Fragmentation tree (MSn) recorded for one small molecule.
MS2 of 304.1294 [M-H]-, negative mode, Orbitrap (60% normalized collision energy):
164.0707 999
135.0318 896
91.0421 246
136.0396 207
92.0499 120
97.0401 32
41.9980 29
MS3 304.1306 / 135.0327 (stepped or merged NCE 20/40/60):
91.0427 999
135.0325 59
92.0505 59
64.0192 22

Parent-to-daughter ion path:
C15H18N3O4-, minus C8H13N2O2 gives C7H5NO2-
{"formula": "C15H19N3O4", "smiles": "CCOC(=O)c1ccccc1NC(=O)CC1NCCNC1=O"}
